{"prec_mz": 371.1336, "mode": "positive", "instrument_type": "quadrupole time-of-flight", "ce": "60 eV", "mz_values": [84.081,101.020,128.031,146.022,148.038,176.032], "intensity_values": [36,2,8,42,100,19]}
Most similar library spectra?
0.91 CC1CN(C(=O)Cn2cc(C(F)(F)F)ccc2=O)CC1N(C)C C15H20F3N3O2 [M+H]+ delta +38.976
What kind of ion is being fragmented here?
[M+H]+
Proposed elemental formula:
C16H17F3N4O3
Write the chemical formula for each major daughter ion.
176.032 C7H5F3NO+; 148.038 C6H5F3N+; 146.022 C6H3F3N+; 128.031 C6H4F2N+; 84.081 C5H10N+
Diagnostic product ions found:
84.081 = tetrahydropyridinium (piperidine type)
Functional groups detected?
amide; pyridine; piperidine; trifluoromethyl
SMILES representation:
Cc1nc(C2CCCCN2C(=O)Cn2cccc(C(F)(F)F)c2=O)no1
